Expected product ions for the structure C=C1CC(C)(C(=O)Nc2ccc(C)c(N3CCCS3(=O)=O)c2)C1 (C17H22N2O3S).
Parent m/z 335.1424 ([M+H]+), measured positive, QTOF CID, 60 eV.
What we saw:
77.040 50 C6H5+
79.055 100 C6H7+
81.071 80 C6H9+
91.055 68 C7H7+
106.066 56 C7H8N+
117.058 72 C8H7N+
118.066 53 C8H8N+
130.066 45 C9H8N+
131.073 31 C9H9N+
133.077 49 C8H9N2+
145.080 43
159.092 30 C10H11N2+
161.072 30 C9H9N2O+
182.096 30 C13H12N+
185.108 31 C12H13N2+
209.108 34 C14H13N2+
